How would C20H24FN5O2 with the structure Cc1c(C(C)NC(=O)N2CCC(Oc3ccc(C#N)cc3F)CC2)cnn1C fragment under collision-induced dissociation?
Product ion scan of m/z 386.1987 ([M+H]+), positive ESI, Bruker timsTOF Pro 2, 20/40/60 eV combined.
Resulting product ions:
DOMINANT (above 30% of base peak)	97.0767 123.0923 166.0980 386.1997
INTERMEDIATE (5-30%)	247.0885
MINOR (below 5%)	70.0295 82.0658
CCS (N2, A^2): 189.4
